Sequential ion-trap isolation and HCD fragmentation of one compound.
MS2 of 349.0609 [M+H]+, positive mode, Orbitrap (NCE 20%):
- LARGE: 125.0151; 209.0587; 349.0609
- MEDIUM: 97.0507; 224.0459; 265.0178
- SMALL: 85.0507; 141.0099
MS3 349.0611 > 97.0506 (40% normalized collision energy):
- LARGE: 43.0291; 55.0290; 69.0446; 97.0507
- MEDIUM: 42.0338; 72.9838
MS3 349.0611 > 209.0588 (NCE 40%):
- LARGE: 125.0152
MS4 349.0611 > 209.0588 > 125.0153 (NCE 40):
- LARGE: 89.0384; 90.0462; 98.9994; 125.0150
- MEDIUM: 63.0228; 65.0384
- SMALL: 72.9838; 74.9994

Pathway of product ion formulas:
C16H15Cl2N4O+ -(C13H10Cl2O)-> C3H5N4+
C16H15Cl2N4O+ -(C7H5ClO)-> C9H10ClN4+ -(C2H4N4)-> C7H6Cl+
What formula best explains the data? C16H14Cl2N4O. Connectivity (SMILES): Clc1ccc(OCc2ccccc2Cl)c(CNc2ncn[nH]2)c1.
